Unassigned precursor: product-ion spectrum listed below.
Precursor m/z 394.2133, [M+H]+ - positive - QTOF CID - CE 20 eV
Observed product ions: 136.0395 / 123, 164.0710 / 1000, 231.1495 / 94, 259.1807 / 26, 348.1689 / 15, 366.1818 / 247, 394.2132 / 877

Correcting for [M+H]+, the parent compound comes out at 394.2133 - 1.0073 = 393.2060 Da.
10 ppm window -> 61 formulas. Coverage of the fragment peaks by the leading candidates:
C14H29FN7O3P +1.7 ppm, 93%
C23H27N3O3 +2.0 ppm, 99%
C13H25F2N9O3 +3.0 ppm, 99%
C19H31F3NO2P +4.0 ppm, 93%
C18H28ClN7O +4.2 ppm, 91%
Tied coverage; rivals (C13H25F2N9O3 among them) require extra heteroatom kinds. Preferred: C23H27N3O3, +2.0 ppm, RDBE 12.
Taking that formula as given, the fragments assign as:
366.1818 C21H24N3O3+, loss of ethylene (C2H4)
231.1495 C14H19N2O+, loss of C9H9NO2
164.0710 C9H10NO2+, loss of C14H18N2O
136.0395 C7H6NO2+, loss of C16H22N2O
The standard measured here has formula C23H27N3O3 and structure CCOc1nc(C)ccc1C(=O)N1CCC(c2c[nH]c3ccc(OC)cc23)CC1.
